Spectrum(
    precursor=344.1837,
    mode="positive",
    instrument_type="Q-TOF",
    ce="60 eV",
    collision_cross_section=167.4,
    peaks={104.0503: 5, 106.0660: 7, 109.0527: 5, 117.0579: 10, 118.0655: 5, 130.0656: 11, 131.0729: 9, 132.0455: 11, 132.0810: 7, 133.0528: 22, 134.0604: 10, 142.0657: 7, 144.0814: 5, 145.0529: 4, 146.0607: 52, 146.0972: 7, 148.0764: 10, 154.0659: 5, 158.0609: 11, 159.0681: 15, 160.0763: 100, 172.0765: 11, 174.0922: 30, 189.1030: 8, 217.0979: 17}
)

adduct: [M+H]+
candidate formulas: C16H21N7O2 (+2.2 ppm), C18H27F2NOS (-5.0 ppm), C14H31FNO3PS (+5.2 ppm), C18H30ClNOS (+8.0 ppm), C24H22FN (+8.1 ppm); 41 CHNOPSFCl formulas within 10 ppm
formula: C16H21N7O2
rdbe: 10
groups: urea, pyridine, piperidine
smiles: CC(NC(=O)N1CC2CC(C1)c1cccc(=O)n1C2)c1nnnn1C
